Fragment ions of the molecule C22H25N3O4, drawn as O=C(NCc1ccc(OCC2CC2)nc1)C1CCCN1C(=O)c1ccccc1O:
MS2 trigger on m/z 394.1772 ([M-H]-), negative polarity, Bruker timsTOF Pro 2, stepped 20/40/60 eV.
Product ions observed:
# major [above 30% of base peak]
274.157 [C15H20N3O2-]	394.177 [C22H24N3O4-]
# moderate [5-30%]
114.057	121.041 [C6H5N2O-]	148.078 [C9H10NO-]	190.088 [C11H12NO2-]	224.059	297.125
# minor [below 5%]
93.036 [C6H5O-]	121.030 [C7H5O2-]
CCS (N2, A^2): 203.0
